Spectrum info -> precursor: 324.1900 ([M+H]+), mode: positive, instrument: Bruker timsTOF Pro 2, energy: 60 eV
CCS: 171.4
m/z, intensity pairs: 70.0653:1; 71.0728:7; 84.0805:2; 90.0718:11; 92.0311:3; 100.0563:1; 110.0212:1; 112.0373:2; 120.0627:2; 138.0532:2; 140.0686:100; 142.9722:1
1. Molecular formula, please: C14H24F3N3O2
2. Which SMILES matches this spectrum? CC(C)CC1C(=O)NCCN1C(=O)C(C)N(C)CC(F)(F)F
